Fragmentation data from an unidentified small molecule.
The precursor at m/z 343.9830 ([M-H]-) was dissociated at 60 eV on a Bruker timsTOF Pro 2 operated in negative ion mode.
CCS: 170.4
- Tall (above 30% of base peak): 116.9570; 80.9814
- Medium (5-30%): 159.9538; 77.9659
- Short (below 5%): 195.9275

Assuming [M-H]-, subtracting the adduct gives 343.9830 + 1.0073 = 344.9903 Da for the neutral.
Neutral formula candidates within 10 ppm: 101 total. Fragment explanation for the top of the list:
C8H9F2N3O6S2 +0.6 ppm, 100%
C13H12ClNO4S2 +1.9 ppm, 100%
C12H12NO5PS2 +2.4 ppm, 100%
Fragment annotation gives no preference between C13H12ClNO4S2 and C8H9F2N3O6S2; C13H12ClNO4S2 is the formula (+1.9 ppm, RDBE 8).
Assign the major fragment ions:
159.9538 C4H2NO2S2-, loss of C9H9ClO2
116.9570 C4H2ClS-, loss of C9H9NO4S
80.9814 C4HS-, loss of C9H10ClNO4S
77.9659 NO2S-, loss of C13H11ClO2S
Matched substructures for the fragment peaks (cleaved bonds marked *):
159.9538 *NS(=O)(=O)c1ccc(*)s1
116.9570 *c1ccc(Cl)s1
80.9814 *c1ccc(*)s1
77.9659 *NS(*)(=O)=O
Assigned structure O=C(O)C(Cc1ccccc1)NS(=O)(=O)c1ccc(Cl)s1; molecular formula C13H12ClNO4S2.
